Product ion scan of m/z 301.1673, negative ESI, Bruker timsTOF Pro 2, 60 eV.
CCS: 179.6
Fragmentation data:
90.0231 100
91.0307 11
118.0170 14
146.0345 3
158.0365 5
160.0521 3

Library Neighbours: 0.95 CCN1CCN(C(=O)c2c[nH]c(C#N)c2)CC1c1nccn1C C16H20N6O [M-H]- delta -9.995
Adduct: [M-H]-
Candidate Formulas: C8H24ClFN8O (0.0 ppm), C16H22N4O2 (+1.0 ppm), C16H30OS2 (+2.5 ppm), C11H23ClN8 (+3.8 ppm), C14H27N2O3P (-4.5 ppm); 17 CHNOPSFCl formulas within 10 ppm
Formula: C16H22N4O2
Precursor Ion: C16H21N4O2-
Smiles: CN1CCOC(CN(CC2CC2)C(=O)c2c[nH]c(C#N)c2)C1
